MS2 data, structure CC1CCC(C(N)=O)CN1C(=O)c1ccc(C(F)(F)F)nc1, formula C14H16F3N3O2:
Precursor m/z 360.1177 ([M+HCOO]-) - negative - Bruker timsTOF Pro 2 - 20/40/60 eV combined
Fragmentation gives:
146.0224  23.6 = C6H3F3N-
231.0932  4.5 = C13H12FN2O-
249.0854  6.2
251.0979  7.6 = C13H13F2N2O-
271.1061  7.2 = C13H14F3N2O-
294.1059  25.6 = C14H14F2N3O2-
314.1113  100.0 = C14H15F3N3O2-
Collision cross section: 177.5
